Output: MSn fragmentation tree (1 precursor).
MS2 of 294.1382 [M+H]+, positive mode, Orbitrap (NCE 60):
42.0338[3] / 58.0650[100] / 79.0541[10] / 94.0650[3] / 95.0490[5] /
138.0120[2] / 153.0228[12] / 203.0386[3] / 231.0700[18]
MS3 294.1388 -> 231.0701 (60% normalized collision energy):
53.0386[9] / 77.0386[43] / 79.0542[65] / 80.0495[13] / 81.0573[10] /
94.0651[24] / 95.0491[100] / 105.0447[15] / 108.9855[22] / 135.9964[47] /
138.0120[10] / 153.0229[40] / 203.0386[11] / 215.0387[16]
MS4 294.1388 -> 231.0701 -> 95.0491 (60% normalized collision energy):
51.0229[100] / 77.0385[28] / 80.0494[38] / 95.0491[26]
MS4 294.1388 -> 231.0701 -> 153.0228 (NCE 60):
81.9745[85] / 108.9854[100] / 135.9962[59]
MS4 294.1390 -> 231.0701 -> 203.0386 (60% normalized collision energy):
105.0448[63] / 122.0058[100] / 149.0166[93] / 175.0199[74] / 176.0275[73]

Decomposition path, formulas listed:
C13H20N5OS+ -(C2H9NO)-> C11H11N4S+ -(C6H6)-> C5H5N4S+
C13H20N5OS+ -(C2H9NO)-> C11H11N4S+ -(C2H4)-> C9H7N4S+
Q: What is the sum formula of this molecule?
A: C13H19N5OS
Q: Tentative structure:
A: CN(C)CC1(O)CCCN(c2ncnc3scnc23)C1
